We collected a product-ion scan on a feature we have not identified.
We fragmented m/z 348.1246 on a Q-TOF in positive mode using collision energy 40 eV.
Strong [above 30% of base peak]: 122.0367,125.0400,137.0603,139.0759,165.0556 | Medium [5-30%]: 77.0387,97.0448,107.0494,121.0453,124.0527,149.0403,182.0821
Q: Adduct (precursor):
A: [M+H]+
Q: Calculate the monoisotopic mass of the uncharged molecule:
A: 347.1169
Q: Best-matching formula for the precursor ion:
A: C18H19FNO5+
Q: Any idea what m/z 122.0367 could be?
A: C7H6O2+
Q: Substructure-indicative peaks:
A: 77.0387 = phenyl
Q: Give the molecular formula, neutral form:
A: C18H18FNO5
Q: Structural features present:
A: carboxylic acid; amide; methoxy; benzene ring; aryl fluoride
Q: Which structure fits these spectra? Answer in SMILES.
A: COc1cc(OC)cc(C(=O)NC(CC(=O)O)c2ccc(F)cc2)c1
Q: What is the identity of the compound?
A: 3-[(3,5-dimethoxyphenyl)formamido]-3-(4-fluorophenyl)propanoic acid
